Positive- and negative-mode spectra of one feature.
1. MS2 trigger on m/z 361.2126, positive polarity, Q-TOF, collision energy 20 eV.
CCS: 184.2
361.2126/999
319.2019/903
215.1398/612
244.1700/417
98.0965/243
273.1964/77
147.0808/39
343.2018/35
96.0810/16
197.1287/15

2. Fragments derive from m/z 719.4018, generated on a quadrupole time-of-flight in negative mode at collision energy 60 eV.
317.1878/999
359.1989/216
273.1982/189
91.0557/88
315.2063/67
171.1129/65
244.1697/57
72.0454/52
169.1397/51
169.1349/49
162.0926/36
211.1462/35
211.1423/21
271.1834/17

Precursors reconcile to 360.2053 from 361.2126 as [M+H]+; 360.2045 from 719.4018 as [2M-H]-.
FORMULA: C20H28N2O4
FRAGMENTS: from the [M+H]+ precursor, 319.2019 C18H27N2O3+; 273.1964 C17H25N2O+; 244.1700 C16H22NO+; 215.1398 C10H19N2O3+; 98.0965 C6H12N+
SMILES: CC(=O)N(CC(=O)O)C1CCCN(C(=O)CCCc2ccccc2)CC1
